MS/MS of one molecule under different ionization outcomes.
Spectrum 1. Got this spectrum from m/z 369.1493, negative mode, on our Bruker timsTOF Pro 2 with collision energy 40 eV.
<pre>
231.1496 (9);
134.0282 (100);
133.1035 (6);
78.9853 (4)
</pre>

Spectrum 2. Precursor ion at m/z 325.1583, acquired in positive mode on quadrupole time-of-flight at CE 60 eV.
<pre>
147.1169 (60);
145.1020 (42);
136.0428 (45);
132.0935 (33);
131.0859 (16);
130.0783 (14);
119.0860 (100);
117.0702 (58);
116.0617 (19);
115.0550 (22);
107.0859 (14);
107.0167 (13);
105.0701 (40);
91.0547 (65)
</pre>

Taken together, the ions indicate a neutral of 324.1511 from 369.1493 as [M+HCOO]-, 324.1510 from 325.1583 as [M+H]+.
Neutral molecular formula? C16H24N2O3S
Main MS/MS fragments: from the [M+HCOO]- precursor, 231.1496 C14H19N2O-, 134.0282 C4H8NO2S-, 133.1035 C10H13-, 78.9853 CH3O2S-
Can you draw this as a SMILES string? Cc1cc(C)c(CCNC(=O)N2CCS(=O)(=O)CC2)c(C)c1
What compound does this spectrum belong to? 1,1-dioxo-N-[2-(2,4,6-trimethylphenyl)ethyl]-1lambda6-thiomorpholine-4-carboxamide
